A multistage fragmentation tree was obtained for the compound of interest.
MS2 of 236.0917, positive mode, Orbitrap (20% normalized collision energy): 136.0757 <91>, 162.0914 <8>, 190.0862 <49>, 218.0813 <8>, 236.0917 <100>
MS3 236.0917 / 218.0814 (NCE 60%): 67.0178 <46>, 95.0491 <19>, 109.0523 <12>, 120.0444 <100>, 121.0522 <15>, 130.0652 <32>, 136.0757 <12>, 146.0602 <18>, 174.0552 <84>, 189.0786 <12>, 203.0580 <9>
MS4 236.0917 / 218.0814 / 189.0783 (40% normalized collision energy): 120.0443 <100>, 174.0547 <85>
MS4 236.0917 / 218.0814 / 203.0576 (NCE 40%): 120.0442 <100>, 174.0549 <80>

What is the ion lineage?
C12H14NO4+, minus H2O gives C12H12NO3+, minus CHO gives C11H11NO2+
C12H14NO4+, minus H2O gives C12H12NO3+, minus CH3 gives C11H9NO3+
- What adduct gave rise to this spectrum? [M+H]+
- Molecular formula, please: C12H13NO4
- Putative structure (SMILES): C(=O)(O)C1CC(=O)N(c2ccccc2OC)C1
